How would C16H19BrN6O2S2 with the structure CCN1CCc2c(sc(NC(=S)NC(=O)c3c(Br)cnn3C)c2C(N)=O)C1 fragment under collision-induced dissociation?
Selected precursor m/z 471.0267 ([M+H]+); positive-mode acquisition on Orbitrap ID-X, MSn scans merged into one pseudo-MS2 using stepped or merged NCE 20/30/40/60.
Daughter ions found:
58.065/100% [C3H8N+]
266.041/94% [C11H12N3OS2+]
268.057/84% [C11H14N3OS2+]
97.011/82%
170.027/79%
210.999/70% [C8H7N2OS2+]
152.016/49% [C7H6NOS+]
207.058/32% [C10H11N2OS+]
